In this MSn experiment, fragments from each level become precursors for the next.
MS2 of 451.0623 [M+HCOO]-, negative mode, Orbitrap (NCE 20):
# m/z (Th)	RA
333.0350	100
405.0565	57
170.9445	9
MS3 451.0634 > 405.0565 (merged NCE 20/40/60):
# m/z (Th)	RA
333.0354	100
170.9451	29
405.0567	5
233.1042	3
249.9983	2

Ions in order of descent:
C18H20BrN4O5- -(CH2O2)-> C17H18BrN4O3-
Molecular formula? C17H19BrN4O3
Structure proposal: CC(Oc1ccc(Br)cc1)C(=O)Nc1cnn(CC(=O)NC2CC2)c1
